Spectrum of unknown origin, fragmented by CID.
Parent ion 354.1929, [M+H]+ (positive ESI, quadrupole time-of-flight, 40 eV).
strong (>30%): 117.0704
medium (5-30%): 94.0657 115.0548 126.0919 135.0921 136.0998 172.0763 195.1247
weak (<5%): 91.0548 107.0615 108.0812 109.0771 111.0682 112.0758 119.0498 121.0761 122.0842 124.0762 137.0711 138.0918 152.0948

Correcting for [M+H]+, the parent compound comes out at 354.1929 - 1.0073 = 353.1856 Da.
34 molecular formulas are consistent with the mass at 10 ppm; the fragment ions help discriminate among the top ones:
C19H23N5O2 +1.3 ppm, 99%
C16H24FN5O3 -2.0 ppm, 100%
C16H27N5O2S -8.3 ppm, 99%
Candidate C19H23N5O2 preferred (+1.3 ppm, RDBE 11); candidates such as C16H24FN5O3 achieve the same coverage only with more heteroatom kinds.
Fragment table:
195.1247 C9H15N4O+, loss of C10H9NO
172.0763 C11H10NO+, loss of C8H14N4O
136.0998 C8H12N2+, loss of C11H12N3O2
135.0921 C8H11N2+, loss of C11H13N3O2
94.0657 C6H8N+, loss of C13H16N4O2
Identified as COC1CN(Cc2ncc(-c3ccc(C)cc3)o2)CC1c1cn(C)nn1 (molecular formula C19H23N5O2).
